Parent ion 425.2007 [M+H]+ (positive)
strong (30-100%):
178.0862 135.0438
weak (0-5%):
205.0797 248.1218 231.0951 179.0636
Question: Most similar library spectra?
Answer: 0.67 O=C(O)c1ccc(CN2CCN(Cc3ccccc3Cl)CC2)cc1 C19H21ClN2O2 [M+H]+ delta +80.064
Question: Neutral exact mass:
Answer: 424.1933
Question: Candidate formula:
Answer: C23H28N4O2S
Question: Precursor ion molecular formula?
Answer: C23H29N4O2S+
Question: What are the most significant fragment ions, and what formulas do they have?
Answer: 205.0797 C11H13N2S+; 178.0862 C10H12NO2+; 135.0438 C8H7O2+
Question: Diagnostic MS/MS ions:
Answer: 135.0438 = methylenedioxybenzyl or methoxybenzoyl
Question: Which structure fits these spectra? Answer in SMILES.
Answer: COc1ccc(C(=O)NCCN2CCN(c3nc4c(C)c(C)ccc4s3)CC2)cc1
Question: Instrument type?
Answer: Orbitrap ID-X
Question: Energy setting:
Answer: 45% (normalized)
